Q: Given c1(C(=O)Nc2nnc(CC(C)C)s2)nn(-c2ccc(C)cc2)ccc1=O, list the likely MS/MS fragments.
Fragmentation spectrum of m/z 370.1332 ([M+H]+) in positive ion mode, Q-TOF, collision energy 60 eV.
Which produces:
<Mz>77.039 91.055 103.055 114.034 115.042 117.058 128.050 130.066 141.046 142.053 155.061 156.069 157.076 184.055 185.072</Mz>
<h>23 46 82 26 74 33 37 285 31 999 89 66 47 43 299</h>
Collision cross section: 193.9
